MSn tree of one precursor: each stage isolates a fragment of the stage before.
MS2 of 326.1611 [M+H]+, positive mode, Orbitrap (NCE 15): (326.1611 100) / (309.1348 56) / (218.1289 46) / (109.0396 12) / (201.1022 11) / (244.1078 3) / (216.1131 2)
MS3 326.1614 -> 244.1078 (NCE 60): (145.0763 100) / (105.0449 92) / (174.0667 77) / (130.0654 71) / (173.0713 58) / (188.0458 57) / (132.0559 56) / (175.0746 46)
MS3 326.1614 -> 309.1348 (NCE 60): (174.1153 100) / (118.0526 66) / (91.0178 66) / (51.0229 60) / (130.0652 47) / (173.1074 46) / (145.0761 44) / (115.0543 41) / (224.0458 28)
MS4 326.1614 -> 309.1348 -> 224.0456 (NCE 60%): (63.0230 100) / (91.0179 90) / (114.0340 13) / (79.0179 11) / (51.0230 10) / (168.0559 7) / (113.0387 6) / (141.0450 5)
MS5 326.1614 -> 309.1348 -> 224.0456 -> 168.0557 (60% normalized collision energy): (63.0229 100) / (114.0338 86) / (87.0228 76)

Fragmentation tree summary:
C17H20N5O2+ -(C4H6N2)-> C13H14N3O2+
C17H20N5O2+ -(H3N)-> C17H17N4O2+ -(C5H11N)-> C12H6N3O2+ -(C2O2)-> C10H6N3+
- Which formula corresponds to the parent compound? C17H19N5O2
- Any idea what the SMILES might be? NC(=O)c1ccc(N2CCCCC2)c(NC(=O)c2ccnnc2)c1
